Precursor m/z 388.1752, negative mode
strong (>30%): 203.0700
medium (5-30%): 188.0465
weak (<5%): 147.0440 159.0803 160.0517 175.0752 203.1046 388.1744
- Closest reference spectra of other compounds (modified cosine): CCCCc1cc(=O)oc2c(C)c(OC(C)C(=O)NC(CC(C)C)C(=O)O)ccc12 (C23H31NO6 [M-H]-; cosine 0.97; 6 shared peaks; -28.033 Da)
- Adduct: [M-H]-
- Which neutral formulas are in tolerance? C11H29Cl2N9O2 (+0.9 ppm), C17H29ClFN5S (+2.2 ppm), C17H28F5NOS (+3.3 ppm), C21H27NO6 (-3.5 ppm), C12H29F2N7OS2 (-4.7 ppm); 37 CHNOPSFCl formulas within 5 ppm
- Anyone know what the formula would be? C21H27NO6
- Which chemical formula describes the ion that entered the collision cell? C21H26NO6-
- Class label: Carboxylic acids and derivatives
- Which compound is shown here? EiM07-16861
- Can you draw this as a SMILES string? CCc1cc(=O)oc2c(C)c(OC(C)C(=O)NC(CC(C)C)C(=O)O)ccc12
- MS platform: Orbitrap ID-X
- CE: merged NCE 20/30/60
